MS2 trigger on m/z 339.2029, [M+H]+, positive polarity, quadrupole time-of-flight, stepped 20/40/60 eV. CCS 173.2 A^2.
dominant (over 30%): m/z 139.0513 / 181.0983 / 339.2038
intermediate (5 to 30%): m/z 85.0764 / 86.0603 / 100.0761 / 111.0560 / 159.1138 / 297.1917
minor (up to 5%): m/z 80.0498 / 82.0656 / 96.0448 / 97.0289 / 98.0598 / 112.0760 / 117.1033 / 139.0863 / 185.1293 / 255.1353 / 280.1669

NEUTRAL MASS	338.1954
PRECURSOR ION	C16H27N4O4+
FRAGMENTS	297.1917 C14H25N4O3+, 181.0983 C9H13N2O2+, 159.1138 C7H15N2O2+, 139.0513 C6H7N2O2+, 85.0764 C4H9N2+
NEUTRAL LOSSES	C2H2O (ketene) to 297.1917
DIAGNOSTIC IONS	100.0761 = methylene-morpholinium
FORMULA	C16H26N4O4
RDBE	6
GROUPS	amide; morpholine
SMILES	CCCc1noc(CCCC(=O)N2CCOC(CNC(C)=O)C2)n1
